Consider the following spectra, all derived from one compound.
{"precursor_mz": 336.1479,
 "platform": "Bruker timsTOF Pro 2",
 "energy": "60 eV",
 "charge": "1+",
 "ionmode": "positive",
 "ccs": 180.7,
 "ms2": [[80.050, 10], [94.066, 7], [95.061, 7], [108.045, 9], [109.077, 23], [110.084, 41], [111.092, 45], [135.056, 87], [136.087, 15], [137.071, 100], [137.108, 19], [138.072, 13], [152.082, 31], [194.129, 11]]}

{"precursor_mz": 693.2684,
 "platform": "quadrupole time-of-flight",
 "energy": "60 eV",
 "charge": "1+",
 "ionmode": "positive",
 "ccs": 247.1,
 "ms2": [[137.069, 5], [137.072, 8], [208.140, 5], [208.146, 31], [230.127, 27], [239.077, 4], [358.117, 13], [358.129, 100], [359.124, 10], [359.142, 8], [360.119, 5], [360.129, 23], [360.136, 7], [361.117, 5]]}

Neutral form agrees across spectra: 335.1406 from 336.1479 as [M+H]+, 335.1396 from 693.2684 as [2M+Na]+.
Formula: C17H22ClN3O2
Fragments: from the [2M+Na]+ precursor, 358.129 C17H22ClN3NaO2+, 230.127 C11H17N3NaO+
Smiles: n1(C)nc(C)c(C(=O)NCC(CC)Oc2ccccc2Cl)c1C
Name: N-[2-(2-chlorophenoxy)butyl]-1,3,5-trimethyl-1H-pyrazole-4-carboxamide
